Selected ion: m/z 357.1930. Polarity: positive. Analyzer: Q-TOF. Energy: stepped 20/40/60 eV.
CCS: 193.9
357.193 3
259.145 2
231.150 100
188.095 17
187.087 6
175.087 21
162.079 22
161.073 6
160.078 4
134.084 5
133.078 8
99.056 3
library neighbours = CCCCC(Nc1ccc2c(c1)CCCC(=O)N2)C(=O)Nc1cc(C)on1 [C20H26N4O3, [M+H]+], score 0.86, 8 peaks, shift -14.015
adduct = [M+H]+
formula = C19H24N4O3
fragments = 231.150 C14H19N2O+, 188.095 C11H12N2O+, 175.087 C10H11N2O+, 162.079 C9H10N2O+, 133.078 C8H9N2+
smiles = CCCCC(Nc1ccc2c(c1)CCC(=O)N2)C(=O)Nc1cc(C)on1
